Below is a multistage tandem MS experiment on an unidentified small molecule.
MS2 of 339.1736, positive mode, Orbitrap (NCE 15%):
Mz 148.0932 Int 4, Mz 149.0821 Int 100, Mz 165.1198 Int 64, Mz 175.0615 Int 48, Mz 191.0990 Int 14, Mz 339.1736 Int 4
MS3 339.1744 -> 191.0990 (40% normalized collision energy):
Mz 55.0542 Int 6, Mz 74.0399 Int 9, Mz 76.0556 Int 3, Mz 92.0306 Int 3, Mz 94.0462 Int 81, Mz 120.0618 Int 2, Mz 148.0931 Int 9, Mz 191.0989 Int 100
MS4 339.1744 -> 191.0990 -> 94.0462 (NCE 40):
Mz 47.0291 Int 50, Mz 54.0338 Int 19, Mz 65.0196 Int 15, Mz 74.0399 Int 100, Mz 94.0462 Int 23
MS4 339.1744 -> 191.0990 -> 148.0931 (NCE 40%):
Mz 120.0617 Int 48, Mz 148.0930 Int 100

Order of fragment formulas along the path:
C15H21F2N6O+ -(C7H8N4)-> C8H13F2N2O+ -(C5H7NO)-> C3H6F2N+
C15H21F2N6O+ -(C7H8N4)-> C8H13F2N2O+ -(CHNO)-> C7H12F2N+
Which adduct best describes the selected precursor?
[M+H]+
Elemental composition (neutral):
C15H20F2N6O
Report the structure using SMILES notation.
Cc1cc2nccc(NC(=O)NC3CCN(CC(F)F)CC3)n2n1
